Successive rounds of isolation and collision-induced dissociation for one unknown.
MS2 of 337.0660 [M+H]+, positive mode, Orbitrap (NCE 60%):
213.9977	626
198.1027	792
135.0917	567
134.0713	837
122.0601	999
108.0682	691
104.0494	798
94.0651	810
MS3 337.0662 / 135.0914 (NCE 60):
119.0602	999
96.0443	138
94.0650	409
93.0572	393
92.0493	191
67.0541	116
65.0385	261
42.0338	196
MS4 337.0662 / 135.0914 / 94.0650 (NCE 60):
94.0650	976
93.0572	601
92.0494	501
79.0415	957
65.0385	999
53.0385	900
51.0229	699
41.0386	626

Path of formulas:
C14H18BrN4O+, minus C6H7BrN2O gives C8H11N2+, minus C2H3N gives C6H8N+
formula	C14H17BrN4O
smiles	Cc1nc(C)c(Br)c(N(C)CC(O)c2cccnc2)n1
